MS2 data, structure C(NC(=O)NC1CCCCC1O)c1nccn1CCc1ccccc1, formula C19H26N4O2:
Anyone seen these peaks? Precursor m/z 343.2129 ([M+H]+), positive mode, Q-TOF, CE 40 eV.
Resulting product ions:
{105.071, 290} <C8H9+> / {170.085, 31} <C11H10N2+> / {185.108, 999} <C12H13N2+> / {228.114, 129} <C13H14N3O+>
CCS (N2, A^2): 183.6
